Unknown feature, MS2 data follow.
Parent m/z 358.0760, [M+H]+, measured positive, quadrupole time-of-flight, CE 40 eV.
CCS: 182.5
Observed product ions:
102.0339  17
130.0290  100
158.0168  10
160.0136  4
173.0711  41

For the [M+H]+ case the neutral comes to 358.0760 - 1.0073 = 357.0687 Da.
Formula: C18H13ClFN3O2, +1.9 ppm, RDBE 13 (one of 119 candidates at 10 ppm).
Candidate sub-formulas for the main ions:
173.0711 C10H9N2O+, loss of C8H5ClFNO
158.0168 C7H6ClFN+, loss of C11H8N2O2
130.0290 C8H4NO+, loss of C10H10ClFN2O
102.0339 C7H4N+, loss of C11H10ClFN2O2
Fragments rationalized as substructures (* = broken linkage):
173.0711 *CCN(*)C(=O)c1cccc(C#N)c1
130.0290 *C(=O)c1cccc(C#N)c1
102.0339 *c1cccc(C#N)c1
So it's N#Cc1cccc(C(=O)N2CCNC(=O)C2c2c(F)cccc2Cl)c1, which fits C18H13ClFN3O2.
